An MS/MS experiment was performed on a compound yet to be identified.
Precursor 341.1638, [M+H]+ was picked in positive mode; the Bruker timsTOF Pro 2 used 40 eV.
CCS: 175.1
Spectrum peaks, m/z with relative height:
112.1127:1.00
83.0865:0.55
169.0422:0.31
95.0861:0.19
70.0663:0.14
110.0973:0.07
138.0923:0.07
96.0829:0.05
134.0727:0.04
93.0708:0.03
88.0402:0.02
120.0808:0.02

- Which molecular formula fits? C17H25ClN2O3
- Proposed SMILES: COc1ccc(CCNC(=O)N2CCCC(C)(O)CC2)c(Cl)c1
- Identified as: N-[2-(2-chloro-4-methoxyphenyl)ethyl]-4-hydroxy-4-methylazepane-1-carboxamide
